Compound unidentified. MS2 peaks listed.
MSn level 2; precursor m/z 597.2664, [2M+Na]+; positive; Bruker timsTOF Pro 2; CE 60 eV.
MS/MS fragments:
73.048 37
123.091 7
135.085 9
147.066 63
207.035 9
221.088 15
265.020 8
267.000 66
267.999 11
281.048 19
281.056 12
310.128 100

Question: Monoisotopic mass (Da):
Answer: 287.1382
Question: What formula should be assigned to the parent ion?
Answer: C28H34N10NaO4+
Question: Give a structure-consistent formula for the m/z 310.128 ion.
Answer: C14H17N5NaO2+
Question: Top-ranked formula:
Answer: C14H17N5O2
Question: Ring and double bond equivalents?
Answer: 9
Question: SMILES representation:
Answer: CCn1cc(C#N)c(=O)n(Cc2ccn(C(C)C)n2)c1=O
